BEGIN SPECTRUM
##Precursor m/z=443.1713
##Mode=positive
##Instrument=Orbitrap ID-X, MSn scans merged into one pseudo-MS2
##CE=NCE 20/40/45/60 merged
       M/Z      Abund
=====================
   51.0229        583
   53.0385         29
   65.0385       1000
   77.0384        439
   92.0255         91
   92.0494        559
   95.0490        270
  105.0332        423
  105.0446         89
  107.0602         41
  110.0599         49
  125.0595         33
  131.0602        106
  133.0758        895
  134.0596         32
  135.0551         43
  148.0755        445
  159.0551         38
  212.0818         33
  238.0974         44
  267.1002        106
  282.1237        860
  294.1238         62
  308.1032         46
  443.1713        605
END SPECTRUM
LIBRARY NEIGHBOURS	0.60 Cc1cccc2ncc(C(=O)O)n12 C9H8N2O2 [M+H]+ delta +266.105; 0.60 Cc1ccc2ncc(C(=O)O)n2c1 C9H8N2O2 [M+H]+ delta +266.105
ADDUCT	[M+H]+
FORMULA	C25H22N4O4
RDBE	17
SMILES	COc1ccc(-n2c(C)nc3ccc(NC(=O)CNC(=O)c4ccccc4)cc3c2=O)cc1
